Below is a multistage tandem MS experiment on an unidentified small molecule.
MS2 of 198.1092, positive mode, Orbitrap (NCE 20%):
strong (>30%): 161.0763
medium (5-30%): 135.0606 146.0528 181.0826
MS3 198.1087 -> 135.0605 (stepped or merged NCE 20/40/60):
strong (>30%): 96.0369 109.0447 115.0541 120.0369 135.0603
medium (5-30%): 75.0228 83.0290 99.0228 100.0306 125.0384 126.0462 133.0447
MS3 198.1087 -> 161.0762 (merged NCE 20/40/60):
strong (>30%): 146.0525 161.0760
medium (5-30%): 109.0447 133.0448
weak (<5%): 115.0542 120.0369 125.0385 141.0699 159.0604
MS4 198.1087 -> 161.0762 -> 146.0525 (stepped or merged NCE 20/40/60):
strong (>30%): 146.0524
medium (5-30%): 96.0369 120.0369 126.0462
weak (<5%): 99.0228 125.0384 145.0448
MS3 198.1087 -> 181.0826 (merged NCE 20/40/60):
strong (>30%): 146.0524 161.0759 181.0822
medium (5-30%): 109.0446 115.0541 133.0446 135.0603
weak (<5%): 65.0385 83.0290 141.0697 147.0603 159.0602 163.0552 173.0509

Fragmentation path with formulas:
C11H14F2N+ -(FH4N)-> C11H10F+ -(CH3)-> C10H7F+
C11H14F2N+ -(H3N)-> C11H11F2+
1. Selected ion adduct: [M+H]+
2. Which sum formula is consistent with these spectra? C11H13F2N
3. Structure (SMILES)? NCC(=CF)CCc1ccc(F)cc1
4. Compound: Mofegiline
